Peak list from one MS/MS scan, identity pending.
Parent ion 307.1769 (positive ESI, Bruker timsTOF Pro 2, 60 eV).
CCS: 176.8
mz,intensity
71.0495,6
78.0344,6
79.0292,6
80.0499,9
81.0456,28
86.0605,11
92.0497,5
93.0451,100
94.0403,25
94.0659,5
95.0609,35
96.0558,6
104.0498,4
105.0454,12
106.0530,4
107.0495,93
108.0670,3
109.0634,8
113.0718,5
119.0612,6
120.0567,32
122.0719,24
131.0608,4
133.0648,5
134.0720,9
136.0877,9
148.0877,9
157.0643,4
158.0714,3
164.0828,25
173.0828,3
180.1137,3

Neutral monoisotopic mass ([M+H]+): 307.1769 - 1.0073 = 306.1696 Da
Neutral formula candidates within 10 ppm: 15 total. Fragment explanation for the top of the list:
C15H22N4O3 +1.4 ppm, 95%
C13H24F2N4S +2.1 ppm, 51%
C9H23N8O2P +4.8 ppm, 82%
C13H19FN8 -6.7 ppm, 68%
C13H21F3N4O +9.4 ppm, 74%
The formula C15H22N4O3 best accounts for the observed fragments, at +1.4 ppm and RDBE 7.
Fragments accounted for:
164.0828 C8H10N3O+, loss of C7H13NO2
122.0719 C6H8N3+, loss of C9H15NO3
120.0567 C6H6N3+, loss of C9H17NO3
94.0403 C4H4N3+, loss of C11H19NO3
81.0456 C4H5N2+, loss of C11H18N2O3
Record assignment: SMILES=CCOC1(C)CC1NC(=O)c1ccnc(N2CCOCC2)n1; formula=C15H22N4O3
